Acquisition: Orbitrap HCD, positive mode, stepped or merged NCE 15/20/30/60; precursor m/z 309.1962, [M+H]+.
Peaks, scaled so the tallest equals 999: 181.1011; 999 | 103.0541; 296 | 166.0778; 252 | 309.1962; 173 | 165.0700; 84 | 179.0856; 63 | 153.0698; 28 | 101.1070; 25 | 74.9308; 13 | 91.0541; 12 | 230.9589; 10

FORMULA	C20H24N2O
GROUPS	amide, tertiary amine, benzene ring, piperazine
SMILES	CN1CCN(C(=O)C(C)(c2ccccc2)c2ccccc2)CC1
